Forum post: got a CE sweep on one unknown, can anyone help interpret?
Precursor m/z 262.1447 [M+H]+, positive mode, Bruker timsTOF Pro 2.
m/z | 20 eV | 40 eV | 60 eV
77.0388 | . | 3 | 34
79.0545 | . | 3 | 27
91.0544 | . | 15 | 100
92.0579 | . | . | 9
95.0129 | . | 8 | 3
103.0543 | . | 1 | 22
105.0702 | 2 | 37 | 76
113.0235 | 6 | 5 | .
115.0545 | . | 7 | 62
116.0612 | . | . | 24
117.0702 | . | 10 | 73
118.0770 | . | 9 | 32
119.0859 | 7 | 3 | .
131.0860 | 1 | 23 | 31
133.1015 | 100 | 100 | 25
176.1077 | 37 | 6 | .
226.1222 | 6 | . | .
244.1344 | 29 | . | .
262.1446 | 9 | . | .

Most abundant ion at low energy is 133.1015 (C10H13+); at high energy it is 91.0544 (C7H7+).
Label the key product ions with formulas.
244.1344 C15H18NO2+, 176.1077 C11H14NO+, 133.1015 C10H13+, 131.0860 C10H11+, 117.0702 C9H9+, 115.0545 C9H7+, 105.0702 C8H9+, 103.0543 C8H7+
State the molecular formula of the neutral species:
C15H19NO3
Structure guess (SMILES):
Cc1ccc(CCNC(=O)C2(C(=O)O)CC2)c(C)c1
What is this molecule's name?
1-{[2-(2,4-dimethylphenyl)ethyl]carbamoyl}cyclopropane-1-carboxylic acid
